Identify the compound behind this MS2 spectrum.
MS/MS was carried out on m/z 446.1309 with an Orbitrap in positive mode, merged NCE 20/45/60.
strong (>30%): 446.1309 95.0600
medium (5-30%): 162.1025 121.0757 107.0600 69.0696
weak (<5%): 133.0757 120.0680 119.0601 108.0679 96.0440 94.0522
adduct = [M+H]+
formula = C20H23N5O3S2
groups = aniline nitrogen, sulfonamide, pyridine, piperazine, thiophene
smiles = N1(S(=O)(=O)c2cc(-c3noc(C4CCCC4)n3)cs2)CCN(c2ccccn2)CC1
name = 1-{[4-(5-CYCLOPENTYL-1,2,4-OXADIAZOL-3-YL)THIOPHEN-2-YL]SULFONYL}-4-(PYRIDIN-2-YL)PIPERAZINE
